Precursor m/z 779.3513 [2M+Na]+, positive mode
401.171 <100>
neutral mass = 378.1804
formula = C20H22N6O2
instrument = Bruker timsTOF Pro 2
collision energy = 40 eV
ccs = 270.9
